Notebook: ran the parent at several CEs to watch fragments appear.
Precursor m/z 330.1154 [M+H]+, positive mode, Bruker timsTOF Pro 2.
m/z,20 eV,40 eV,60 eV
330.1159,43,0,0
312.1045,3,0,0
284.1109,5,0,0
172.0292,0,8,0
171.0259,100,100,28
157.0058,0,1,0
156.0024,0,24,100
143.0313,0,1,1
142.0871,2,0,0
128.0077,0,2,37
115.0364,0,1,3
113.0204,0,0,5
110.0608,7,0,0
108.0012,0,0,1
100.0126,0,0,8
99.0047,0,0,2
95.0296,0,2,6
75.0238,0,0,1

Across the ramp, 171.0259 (C8H5F2O2+) is the base peak at the low end and 156.0024 (C7H2F2O2+) at the high end.
- What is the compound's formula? C15H17F2NO5
- Which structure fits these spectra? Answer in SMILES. COCC1(C(=O)O)CCN(C(=O)c2c(F)ccc(F)c2OC)C1
